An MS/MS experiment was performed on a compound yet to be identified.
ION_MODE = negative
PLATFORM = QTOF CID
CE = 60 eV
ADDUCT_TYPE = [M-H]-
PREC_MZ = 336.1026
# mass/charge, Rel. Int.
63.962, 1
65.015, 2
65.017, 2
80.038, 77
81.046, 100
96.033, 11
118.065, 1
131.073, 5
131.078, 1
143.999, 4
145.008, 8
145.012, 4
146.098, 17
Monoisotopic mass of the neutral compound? 337.1096. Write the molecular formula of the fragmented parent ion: C15H18N3O4S-. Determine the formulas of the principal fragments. 146.098 C10H12N-; 145.008 C4H5N2O2S-; 143.999 C4H4N2O2S-; 81.046 C4H5N2-; 80.038 C4H4N2-. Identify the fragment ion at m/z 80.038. C4H4N2-. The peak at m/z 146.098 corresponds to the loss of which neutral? C5H6N2O4S. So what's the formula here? C15H19N3O4S. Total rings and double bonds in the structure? 8. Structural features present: carboxylic acid; aniline nitrogen; sulfonamide; benzene ring; pyrazole. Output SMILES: CCC(Cc1ccc(NS(=O)(=O)c2cn[nH]c2C)cc1)C(=O)O.
